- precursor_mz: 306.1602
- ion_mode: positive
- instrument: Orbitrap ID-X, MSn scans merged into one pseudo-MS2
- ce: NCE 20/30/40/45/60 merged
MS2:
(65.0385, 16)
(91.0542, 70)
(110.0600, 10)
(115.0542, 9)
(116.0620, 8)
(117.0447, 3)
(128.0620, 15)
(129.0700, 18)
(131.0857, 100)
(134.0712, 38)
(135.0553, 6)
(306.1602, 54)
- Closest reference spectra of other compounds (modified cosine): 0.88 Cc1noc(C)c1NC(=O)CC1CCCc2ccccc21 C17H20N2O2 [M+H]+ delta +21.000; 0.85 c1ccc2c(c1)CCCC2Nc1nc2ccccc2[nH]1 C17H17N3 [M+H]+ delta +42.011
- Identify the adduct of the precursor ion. [M+H]+
- Neutral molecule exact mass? 305.1528
- What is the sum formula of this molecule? C19H19N3O
- Please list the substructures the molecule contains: benzene ring; pyridine
- SMILES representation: Cc1cccnc1-c1noc(CC2CCCc3ccccc32)n1
